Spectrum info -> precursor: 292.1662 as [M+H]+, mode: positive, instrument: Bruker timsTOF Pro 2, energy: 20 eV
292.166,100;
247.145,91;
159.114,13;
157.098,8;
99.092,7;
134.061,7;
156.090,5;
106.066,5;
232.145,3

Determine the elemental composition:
C15H21N3O3
Interpreted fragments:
247.145 C14H19N2O2+, 159.114 C7H15N2O2+, 157.098 C7H13N2O2+, 156.090 C7H12N2O2+, 134.061 C8H8NO+, 106.066 C7H8N+, 99.092 C5H11N2+
Candidate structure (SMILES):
COC(=O)CN1CCN(C(C(N)=O)c2ccccc2)CC1
